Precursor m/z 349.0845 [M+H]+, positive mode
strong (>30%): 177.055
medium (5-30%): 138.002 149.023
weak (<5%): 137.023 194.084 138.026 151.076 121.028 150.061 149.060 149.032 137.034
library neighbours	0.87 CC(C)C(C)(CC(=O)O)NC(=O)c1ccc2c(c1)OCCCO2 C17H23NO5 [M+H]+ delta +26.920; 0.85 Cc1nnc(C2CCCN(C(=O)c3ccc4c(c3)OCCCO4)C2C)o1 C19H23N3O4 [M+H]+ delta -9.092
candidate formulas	C16H16N2O5S (-2.2 ppm), C12H17F4O5P (+6.5 ppm), C12H22Cl2O7 (+8.5 ppm); 113 CHNOPSFCl formulas within 10 ppm
formula	C16H16N2O5S
smiles	O=C(NCCc1nc(C(=O)O)cs1)c1ccc2c(c1)OCCCO2
instrument	Bruker timsTOF Pro 2
collision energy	40 eV
ccs	252.2
